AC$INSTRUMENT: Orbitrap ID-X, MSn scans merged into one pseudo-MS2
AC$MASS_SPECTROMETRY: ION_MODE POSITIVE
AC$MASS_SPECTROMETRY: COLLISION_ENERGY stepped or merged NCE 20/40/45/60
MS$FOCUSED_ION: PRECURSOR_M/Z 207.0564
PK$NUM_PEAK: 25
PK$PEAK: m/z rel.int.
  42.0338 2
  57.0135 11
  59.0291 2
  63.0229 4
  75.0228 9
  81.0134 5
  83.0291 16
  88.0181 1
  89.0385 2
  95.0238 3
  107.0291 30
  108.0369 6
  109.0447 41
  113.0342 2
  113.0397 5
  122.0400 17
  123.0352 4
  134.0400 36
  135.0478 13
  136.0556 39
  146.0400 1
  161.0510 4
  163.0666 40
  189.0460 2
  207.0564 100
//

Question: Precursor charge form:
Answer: [M+H]+
Question: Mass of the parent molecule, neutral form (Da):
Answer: 206.0492
Question: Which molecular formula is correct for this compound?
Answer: C10H7FN2O2
Question: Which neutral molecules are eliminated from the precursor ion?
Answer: CO2 (carbon dioxide) to 163.0666
Question: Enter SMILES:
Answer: O=C(O)c1cncn1-c1ccc(F)cc1
